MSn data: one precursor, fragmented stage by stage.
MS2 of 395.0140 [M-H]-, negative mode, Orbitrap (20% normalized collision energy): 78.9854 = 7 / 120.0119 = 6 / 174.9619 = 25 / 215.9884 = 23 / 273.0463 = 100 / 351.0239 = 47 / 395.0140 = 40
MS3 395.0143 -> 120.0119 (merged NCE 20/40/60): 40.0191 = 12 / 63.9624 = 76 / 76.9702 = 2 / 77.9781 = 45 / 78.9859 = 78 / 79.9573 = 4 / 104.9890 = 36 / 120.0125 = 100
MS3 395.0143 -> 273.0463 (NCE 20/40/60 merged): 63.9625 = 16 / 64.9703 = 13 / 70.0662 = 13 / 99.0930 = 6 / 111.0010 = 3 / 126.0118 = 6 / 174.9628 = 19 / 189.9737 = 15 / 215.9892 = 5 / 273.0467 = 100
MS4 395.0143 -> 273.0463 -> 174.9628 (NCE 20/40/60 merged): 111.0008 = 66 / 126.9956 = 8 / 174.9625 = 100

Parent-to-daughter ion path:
C13H16ClN2O6S2- -(C10H10ClNO4S)-> C3H6NO2S-
C13H16ClN2O6S2- -(C2H2O4S)-> C11H14ClN2O2S- -(C5H10N2)-> C6H4ClO2S-
Which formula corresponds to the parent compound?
C13H17ClN2O6S2
Suggested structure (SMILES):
CS(=O)(=O)N1CCCN(S(=O)(=O)c2cc(Cl)cc(C(=O)O)c2)CC1
